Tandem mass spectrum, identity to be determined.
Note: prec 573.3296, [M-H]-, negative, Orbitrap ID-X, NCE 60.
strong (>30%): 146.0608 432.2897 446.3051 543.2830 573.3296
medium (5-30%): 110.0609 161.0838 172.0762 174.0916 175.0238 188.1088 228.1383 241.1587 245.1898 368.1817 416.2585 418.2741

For [M-H]- the neutral molecule weighs 573.3296 + 1.0073 = 574.3369.
Taking C33H45F3N2O3 from the 124 candidates at 5 ppm (-2.4 ppm error, RDBE 11).
Product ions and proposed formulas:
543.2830 C31H38F3N2O3-, loss of C2H6
432.2897 C29H38NO2-, loss of C4H6F3NO
418.2741 C28H36NO2-, loss of C5H8F3NO
416.2585 C28H34NO2-, loss of C5H10F3NO
241.1587 C17H21O-, loss of C16H23F3N2O2
228.1383 C15H18NO-, loss of C18H26F3NO2
174.0916 C11H12NO-, loss of C22H32F3NO2
172.0762 C11H10NO-, loss of C22H34F3NO2
146.0608 C9H8NO-, loss of C24H36F3NO2
Pieces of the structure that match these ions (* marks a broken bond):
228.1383 *C1C(*)(C)CCC2C(C)(C)C(=O)C(C#N)=CC12C
174.0916 *CC1C(*)(C)C=C(C#N)C(=O)C1(C)C
172.0762 *CC1C(*)(C)C=C(C#N)C(=O)C1(C)C
On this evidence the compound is CDDO-dhTFEA (C33H45F3N2O3), SMILES CC1(C)CCC2(C(=O)NCC(F)(F)F)CCC3(C)C(C(=O)CC4C5(C)C=C(C#N)C(=O)C(C)(C)C5CCC43C)C2C1.
